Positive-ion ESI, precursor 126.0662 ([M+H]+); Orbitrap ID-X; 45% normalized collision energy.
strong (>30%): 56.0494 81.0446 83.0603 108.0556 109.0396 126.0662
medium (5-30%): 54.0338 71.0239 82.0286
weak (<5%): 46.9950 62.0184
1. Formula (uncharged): C5H7N3O
2. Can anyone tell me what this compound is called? 5-Methylcytosine
3. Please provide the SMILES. Cc1cnc(=O)[nH]c1N
